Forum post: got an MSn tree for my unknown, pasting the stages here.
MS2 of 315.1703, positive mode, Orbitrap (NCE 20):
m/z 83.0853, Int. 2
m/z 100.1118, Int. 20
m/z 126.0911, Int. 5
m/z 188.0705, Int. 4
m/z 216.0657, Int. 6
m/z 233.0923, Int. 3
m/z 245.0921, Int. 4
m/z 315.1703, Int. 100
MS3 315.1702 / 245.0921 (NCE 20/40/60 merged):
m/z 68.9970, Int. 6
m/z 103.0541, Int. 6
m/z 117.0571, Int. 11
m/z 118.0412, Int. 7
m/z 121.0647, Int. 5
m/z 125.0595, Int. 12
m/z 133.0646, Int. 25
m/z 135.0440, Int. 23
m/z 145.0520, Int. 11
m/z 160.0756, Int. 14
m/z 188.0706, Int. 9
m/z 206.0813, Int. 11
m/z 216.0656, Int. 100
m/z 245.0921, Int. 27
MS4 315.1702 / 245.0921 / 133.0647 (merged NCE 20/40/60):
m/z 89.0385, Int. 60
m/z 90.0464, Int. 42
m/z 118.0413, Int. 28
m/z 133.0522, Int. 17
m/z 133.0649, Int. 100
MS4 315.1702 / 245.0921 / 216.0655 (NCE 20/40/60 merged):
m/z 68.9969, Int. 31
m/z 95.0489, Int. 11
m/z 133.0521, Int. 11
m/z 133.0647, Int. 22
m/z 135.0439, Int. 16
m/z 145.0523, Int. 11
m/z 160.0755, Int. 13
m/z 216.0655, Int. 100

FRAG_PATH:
C18H23N2O3+, minus C5H10 gives C13H13N2O3+, minus CH3N gives C12H10NO3+
adduct	[M+H]+
formula	C18H22N2O3
smiles	COc1cccc(-c2cc(CC(=O)N3CCCCC3C)no2)c1
